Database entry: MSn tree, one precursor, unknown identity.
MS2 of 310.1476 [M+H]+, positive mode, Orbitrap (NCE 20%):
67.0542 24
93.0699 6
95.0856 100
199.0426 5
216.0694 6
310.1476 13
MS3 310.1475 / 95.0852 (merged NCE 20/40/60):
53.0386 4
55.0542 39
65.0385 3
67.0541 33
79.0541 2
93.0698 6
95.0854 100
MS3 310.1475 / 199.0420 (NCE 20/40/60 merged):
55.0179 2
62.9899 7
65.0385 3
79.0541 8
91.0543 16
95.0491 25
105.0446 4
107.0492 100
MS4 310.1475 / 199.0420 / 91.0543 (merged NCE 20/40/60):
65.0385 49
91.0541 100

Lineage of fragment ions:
C16H24NO3S+, minus C9H13NO3S gives C7H11+
C16H24NO3S+, minus C7H13N gives C9H11O3S+, minus C2H4O3S gives C7H7+
- Determine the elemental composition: C16H23NO3S
- Propose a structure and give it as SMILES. O=S(=O)(CCO)c1ccc(CNC2CCC23CCC3)cc1
